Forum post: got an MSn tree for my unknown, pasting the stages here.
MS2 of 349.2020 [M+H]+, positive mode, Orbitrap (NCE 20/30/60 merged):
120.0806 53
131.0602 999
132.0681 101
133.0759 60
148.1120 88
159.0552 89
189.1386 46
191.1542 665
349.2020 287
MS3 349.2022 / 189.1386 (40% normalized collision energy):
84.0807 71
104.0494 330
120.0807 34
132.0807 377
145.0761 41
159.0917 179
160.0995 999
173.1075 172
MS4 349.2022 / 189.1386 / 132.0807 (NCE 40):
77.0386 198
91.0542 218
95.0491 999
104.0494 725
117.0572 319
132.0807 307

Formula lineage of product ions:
C21H25N4O+, minus C9H8N2O gives C12H17N2+, minus C3H7N gives C9H10N+
Q: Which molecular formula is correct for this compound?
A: C21H24N4O
Q: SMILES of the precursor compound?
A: CCC1CN(c2ccccc2)CCN1C(=O)Cc1c[nH]c2ncccc12
